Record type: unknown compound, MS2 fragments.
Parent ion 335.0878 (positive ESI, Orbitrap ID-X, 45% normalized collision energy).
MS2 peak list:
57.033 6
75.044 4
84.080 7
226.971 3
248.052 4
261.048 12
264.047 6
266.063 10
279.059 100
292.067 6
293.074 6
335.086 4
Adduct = [M+H]+
Neutral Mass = 334.0810
Precursor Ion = C16H19N2O2S2+
Fragments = 75.044 C3H7O2+, 57.033 C3H5O+
Formula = C16H18N2O2S2
Rdbe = 9
Groups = ester, aniline nitrogen, benzene ring, thiophene
Smiles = c1cccc(NC(=S)Nc2sc(C)c(C)c2C(=O)OCC)c1
